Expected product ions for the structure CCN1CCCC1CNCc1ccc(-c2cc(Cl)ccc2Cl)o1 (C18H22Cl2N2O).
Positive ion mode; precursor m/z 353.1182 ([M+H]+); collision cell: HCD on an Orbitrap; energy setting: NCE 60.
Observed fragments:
high (over 30%): m/z 224.9867 [C11H7Cl2O+]	162.0230 [C10H7Cl+]
mid (5 to 30%): m/z 112.1120 [C7H14N+]	84.0806 [C5H10N+]	189.0213	172.9555	196.9917 [C10H7Cl2+]
low (up to 5%): m/z 161.0152 [C10H6Cl+]	179.0257 [C10H8ClO+]
